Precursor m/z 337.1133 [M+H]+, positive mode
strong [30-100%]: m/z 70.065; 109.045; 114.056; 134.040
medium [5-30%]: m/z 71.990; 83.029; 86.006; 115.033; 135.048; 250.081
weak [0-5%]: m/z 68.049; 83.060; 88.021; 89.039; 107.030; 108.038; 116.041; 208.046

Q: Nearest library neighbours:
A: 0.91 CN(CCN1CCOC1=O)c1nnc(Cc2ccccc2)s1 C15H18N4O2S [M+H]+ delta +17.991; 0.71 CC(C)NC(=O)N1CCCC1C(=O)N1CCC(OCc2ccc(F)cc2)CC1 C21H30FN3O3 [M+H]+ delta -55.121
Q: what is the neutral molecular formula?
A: C15H17FN4O2S
Q: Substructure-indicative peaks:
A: 109.045 = fluorobenzyl
Q: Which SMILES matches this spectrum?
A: CN(CCN1CCOC1=O)c1nnc(Cc2ccc(F)cc2)s1
Q: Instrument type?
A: Bruker timsTOF Pro 2
Q: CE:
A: 60 eV
Q: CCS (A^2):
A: 177.9
